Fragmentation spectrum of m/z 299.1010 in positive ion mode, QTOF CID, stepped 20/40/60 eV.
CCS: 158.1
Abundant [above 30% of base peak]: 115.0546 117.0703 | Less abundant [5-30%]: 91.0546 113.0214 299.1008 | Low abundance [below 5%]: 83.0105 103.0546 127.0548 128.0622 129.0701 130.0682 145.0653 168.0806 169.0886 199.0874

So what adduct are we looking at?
[M+H]+
Which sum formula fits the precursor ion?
C14H14F3N2O2+
What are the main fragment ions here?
117.0703 C9H9+; 115.0546 C9H7+; 91.0546 C7H7+
Assign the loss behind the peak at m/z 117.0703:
C5H5F3N2O2
Which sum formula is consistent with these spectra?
C14H13F3N2O2
Structure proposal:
FC(F)(F)COCc1noc(C2(c3ccccc3)CC2)n1
